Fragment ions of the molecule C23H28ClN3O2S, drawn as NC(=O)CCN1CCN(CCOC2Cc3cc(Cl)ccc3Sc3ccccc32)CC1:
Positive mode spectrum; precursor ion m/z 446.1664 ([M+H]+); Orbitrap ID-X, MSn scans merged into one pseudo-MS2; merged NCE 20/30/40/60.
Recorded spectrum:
Mz: 150.0463 | rel_int: 0.05
Mz: 165.0698 | rel_int: 0.49
Mz: 176.0620 | rel_int: 0.10 | ann: C14H8+
Mz: 177.0699 | rel_int: 0.07 | ann: C14H9+
Mz: 178.0777 | rel_int: 0.26 | ann: C14H10+
Mz: 202.1550 | rel_int: 0.05 | ann: C9H20N3O2+
Mz: 208.0341 | rel_int: 0.20 | ann: C14H8S+
Mz: 209.0420 | rel_int: 0.36 | ann: C14H9S+
Mz: 210.0498 | rel_int: 1.00 | ann: C14H10S+
Mz: 212.0388 | rel_int: 0.24 | ann: C14H9Cl+
Mz: 245.0187 | rel_int: 0.94 | ann: C14H10ClS+
Mz: 446.1660 | rel_int: 0.13 | ann: C23H29ClN3O2S+
